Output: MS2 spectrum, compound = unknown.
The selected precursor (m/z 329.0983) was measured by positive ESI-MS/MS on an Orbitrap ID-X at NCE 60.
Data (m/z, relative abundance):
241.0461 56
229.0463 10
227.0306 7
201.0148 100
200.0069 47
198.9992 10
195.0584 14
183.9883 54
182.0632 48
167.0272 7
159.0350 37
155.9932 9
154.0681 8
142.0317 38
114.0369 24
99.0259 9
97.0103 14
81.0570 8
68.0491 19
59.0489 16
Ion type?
[M+H]+
What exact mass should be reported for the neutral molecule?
328.0915
Proposed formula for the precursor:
C14H21N2O3S2+
Determine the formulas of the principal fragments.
241.0461 C10H13N2OS2+; 229.0463 C9H13N2OS2+; 201.0148 C7H9N2OS2+; 200.0069 C7H8N2OS2+; 198.9992 C7H7N2OS2+; 195.0584 C9H11N2OS+; 183.9883 C7H6NOS2+; 59.0489 C3H7O+
What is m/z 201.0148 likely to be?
C7H9N2OS2+
What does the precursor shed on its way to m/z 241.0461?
C4H8O2
Q: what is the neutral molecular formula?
C14H20N2O3S2
Total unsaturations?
6
What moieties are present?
ester, methoxy, thioether, pyrimidine
Annotated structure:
C(C)C(Sc1nc2c(c(=O)n1CC)SC(C)C2)C(=O)OC
